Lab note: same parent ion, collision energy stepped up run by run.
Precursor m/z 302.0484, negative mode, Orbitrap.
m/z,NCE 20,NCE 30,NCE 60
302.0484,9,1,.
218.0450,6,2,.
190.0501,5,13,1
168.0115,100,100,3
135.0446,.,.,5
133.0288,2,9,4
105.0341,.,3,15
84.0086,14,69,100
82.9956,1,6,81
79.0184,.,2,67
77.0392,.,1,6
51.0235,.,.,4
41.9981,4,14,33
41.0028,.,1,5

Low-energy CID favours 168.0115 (C7H6NO2S-), whereas high-energy CID favours 84.0086 (C3H2NO2-).
- How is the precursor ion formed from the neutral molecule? [M-H]-
- Anyone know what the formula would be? C15H13NO4S
- 2D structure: O=C(NCC(O)c1ccc(-c2ccco2)o1)c1cccs1
